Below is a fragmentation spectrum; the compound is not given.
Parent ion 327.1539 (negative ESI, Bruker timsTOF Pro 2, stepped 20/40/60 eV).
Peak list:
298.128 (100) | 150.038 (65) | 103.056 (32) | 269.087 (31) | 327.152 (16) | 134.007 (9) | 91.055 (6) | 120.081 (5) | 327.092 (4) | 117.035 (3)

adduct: [M-H]-
formula: C19H24N2OS
smiles: CCSc1ccc(C(C)NC(=O)C(CN)c2ccccc2)cc1
